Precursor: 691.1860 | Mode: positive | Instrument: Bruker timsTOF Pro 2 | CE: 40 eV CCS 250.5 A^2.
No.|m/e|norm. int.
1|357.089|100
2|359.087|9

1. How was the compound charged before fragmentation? [2M+Na]+
2. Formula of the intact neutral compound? C16H18N2O4S
